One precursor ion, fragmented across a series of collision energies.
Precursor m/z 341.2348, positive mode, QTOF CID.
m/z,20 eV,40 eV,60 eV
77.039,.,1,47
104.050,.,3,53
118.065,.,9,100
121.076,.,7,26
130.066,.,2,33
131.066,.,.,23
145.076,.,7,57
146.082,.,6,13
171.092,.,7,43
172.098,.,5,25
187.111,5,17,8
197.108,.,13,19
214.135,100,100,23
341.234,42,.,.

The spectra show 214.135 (C13H16N3+) as the strongest signal at low energy, with 118.065 (C8H8N+) taking its place at high energy.
Question: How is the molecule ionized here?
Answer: [M+H]+
Question: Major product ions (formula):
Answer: 214.135 C13H16N3+; 197.108 C13H13N2+; 172.098 C11H12N2+; 171.092 C11H11N2+; 121.076 C7H9N2+; 118.065 C8H8N+; 77.039 C6H5+
Question: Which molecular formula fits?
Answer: C20H28N4O
Question: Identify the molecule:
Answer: 1-(azepan-1-yl)-2-[(3,5-dimethyl-1-phenyl-1H-pyrazol-4-yl)amino]propan-1-one
Question: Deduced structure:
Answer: Cc1nn(-c2ccccc2)c(C)c1NC(C)C(=O)N1CCCCCC1
